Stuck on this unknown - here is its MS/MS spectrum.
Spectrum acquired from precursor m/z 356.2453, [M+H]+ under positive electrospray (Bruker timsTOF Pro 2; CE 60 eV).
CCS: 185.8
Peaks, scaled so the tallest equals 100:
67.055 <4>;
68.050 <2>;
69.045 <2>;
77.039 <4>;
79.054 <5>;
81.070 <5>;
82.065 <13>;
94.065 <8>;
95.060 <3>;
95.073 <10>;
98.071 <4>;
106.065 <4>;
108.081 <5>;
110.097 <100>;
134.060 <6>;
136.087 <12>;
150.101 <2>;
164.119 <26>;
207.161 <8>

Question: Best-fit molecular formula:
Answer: C20H29N5O
Question: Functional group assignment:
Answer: amide, tertiary amine, benzene ring, piperidine
Question: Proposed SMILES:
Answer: Cc1nc(C)n(CC2CCCN(CCC(=O)N(C)c3ccccc3)C2)n1
